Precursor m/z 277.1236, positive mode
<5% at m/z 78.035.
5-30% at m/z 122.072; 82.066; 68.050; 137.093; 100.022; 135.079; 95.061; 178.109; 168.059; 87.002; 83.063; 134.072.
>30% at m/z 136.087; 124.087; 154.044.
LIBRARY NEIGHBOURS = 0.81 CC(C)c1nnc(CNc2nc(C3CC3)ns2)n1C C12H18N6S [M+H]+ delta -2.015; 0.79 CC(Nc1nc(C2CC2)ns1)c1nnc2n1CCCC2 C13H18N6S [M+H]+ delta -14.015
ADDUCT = [M+H]+
FORMULA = C12H16N6S
NAME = 3-cyclopropyl-N-[(5-cyclopropyl-4-methyl-4H-1,2,4-triazol-3-yl)methyl]-1,2,4-thiadiazol-5-amine
SMILES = Cn1c(CNc2nc(C3CC3)ns2)nnc1C1CC1
INSTRUMENT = Bruker timsTOF Pro 2
COLLISION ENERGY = 40 eV
CCS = 167.4
